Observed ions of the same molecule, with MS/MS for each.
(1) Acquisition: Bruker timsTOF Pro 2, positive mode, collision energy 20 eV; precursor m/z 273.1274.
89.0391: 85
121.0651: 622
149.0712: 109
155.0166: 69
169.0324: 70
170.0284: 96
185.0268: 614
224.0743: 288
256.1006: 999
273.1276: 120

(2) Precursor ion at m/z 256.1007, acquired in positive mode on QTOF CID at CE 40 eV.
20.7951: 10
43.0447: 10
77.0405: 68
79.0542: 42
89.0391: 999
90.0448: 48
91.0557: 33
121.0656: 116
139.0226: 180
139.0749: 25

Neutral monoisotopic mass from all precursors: 272.1201 from 273.1274 as [M+H]+, 272.1200 from 256.1007 as [M+H-NH3]+.
{"formula": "C12H20N2O3S", "fragments": "from the [M+H]+ precursor, 256.1006 C12H18NO3S+, 224.0743 C11H14NO2S+, 185.0268 C8H9O3S+, 170.0284 C7H8NO2S+, 121.0651 C8H9O+", "smiles": "COCc1cccc(S(=O)(=O)NCC(C)(C)N)c1"}
